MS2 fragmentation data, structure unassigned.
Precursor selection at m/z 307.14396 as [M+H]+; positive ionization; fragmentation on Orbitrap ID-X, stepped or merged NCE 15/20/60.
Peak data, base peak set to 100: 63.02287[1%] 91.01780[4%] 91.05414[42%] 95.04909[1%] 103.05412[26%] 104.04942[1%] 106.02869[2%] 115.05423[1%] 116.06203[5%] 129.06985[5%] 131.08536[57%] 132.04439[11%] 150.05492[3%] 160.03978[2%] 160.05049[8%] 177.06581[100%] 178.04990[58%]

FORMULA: C19H18N2O2
SMILES: C1CCC1(NC(=O)c1cccc2oc(C)nc12)c1ccccc1
